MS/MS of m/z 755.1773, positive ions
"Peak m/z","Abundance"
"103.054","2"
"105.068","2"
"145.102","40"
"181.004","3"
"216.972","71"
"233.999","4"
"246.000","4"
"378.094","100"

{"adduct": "[2M+H]+", "formula": "C19H20ClNO3S", "fragments": "233.999 C8H9ClNO3S+, 216.972 C8H6ClO3S+, 145.102 C11H13+", "smiles": "CS(=O)(=O)c1ccc(Cl)c(C(=O)NCC(c2ccccc2)C2CC2)c1", "name": "2-chloro-N-(2-cyclopropyl-2-phenylethyl)-5-methanesulfonylbenzamide", "instrument": "Bruker timsTOF Pro 2", "collision_energy": "20/40/60 eV combined", "ccs": "263.6"}
